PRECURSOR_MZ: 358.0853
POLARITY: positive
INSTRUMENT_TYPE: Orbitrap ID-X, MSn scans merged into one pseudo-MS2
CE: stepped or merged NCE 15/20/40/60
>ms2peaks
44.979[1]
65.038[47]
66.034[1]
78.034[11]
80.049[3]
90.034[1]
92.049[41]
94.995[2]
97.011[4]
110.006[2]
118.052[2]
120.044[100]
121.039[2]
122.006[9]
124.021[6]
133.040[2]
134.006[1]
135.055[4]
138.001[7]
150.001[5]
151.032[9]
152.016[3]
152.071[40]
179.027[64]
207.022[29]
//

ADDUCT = [M+H]+
FORMULA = C17H15N3O4S
FRAGMENTS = 179.027 C8H7N2OS+, 120.044 C7H6NO+, 92.049 C6H6N+
RDBE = 12
SMILES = COC(=O)c1ccccc1NC(=O)CSc1[nH]c(=O)cc(C)c1C#N
